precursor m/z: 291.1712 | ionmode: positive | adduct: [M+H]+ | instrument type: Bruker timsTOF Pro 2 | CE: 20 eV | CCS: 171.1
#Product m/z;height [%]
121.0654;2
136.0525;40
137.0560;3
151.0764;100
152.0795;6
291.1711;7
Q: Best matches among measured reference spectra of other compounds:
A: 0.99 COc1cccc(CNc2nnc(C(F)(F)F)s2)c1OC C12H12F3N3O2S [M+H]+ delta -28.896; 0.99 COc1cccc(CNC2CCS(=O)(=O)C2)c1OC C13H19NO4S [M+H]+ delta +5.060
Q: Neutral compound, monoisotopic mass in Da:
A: 290.1630
Q: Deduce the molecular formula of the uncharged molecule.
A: C16H22N2O3
Q: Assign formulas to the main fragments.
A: 151.0764 C9H11O2+; 136.0525 C8H8O2+
Q: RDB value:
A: 7
Q: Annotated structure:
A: COc1cccc(CNc2cc(C(C)(C)C)on2)c1OC
